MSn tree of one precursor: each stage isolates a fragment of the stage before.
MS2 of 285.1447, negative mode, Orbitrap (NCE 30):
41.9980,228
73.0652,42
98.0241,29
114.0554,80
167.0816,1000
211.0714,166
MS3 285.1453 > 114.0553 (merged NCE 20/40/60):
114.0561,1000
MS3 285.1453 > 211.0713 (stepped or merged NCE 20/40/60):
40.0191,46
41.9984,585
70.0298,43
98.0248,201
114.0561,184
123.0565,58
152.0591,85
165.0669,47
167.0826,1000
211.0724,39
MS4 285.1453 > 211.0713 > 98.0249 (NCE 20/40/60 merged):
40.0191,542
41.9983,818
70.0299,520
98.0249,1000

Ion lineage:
C13H21N2O5- -(C8H13NO3)-> C5H8NO2-
C13H21N2O5- -(C4H10O)-> C9H11N2O4- -(C5H7NO2)-> C4H4NO2-
PRECURSOR_TYPE:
[M-H]-
Based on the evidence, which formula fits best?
C13H22N2O5
Give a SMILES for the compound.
CC(NC(=O)OC(C)(C)C)C(=O)N1CCCC1C(=O)O
Best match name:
Boc-ala-pro-oh
